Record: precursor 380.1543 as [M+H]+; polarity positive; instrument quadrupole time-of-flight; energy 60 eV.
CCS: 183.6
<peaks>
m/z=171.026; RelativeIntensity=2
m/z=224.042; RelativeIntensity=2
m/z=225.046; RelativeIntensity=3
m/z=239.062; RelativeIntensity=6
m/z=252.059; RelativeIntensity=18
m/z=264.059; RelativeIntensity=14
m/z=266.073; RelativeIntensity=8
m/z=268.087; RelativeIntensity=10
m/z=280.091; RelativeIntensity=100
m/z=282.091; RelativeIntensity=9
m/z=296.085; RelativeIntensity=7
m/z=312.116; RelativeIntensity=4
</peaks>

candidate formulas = C20H21N5OS (+0.9 ppm), C16H24ClF2N3O3 (-1.1 ppm), C17H27F2NO2S2 (+5.0 ppm), C12H20ClF2N9O (+6.0 ppm); 93 CHNOPSFCl formulas within 10 ppm
formula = C20H21N5OS
fragments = 296.085 C16H14N3OS+, 280.091 C16H14N3S+, 264.059 C15H10N3S+, 252.059 C14H10N3S+, 239.062 C14H11N2S+
smiles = COCc1nc(N(C)CCn2cccn2)c2c(-c3ccccc3)csc2n1
